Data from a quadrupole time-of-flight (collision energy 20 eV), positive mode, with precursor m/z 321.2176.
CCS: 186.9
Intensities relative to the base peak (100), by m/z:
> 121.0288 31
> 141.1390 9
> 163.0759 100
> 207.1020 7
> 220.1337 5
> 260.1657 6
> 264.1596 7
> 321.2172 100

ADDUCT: [M+H]+
FORMULA: C18H28N2O3
SMILES: CC(C)Oc1ccc(C(=O)N2CC(C)N(CCO)C(C)C2)cc1
